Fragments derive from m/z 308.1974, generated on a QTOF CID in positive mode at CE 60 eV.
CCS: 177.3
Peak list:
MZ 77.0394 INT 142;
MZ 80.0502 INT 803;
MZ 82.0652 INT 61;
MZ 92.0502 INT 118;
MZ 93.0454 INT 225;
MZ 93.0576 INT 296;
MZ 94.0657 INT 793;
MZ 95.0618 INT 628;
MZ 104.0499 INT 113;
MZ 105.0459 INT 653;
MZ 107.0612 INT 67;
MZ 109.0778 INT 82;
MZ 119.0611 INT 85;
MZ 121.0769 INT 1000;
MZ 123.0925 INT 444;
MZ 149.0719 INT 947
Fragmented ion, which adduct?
[M+H]+
Neutral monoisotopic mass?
307.1896
What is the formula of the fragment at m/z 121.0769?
C7H9N2+
Loss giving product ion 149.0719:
C8H17NO2
Molecular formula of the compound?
C16H25N3O3
Index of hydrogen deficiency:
6
Substructures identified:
amide; pyrazole
Which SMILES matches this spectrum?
CCOC1CC(NC(=O)c2c3c(nn2C)C(C)OC(C)C3)C1
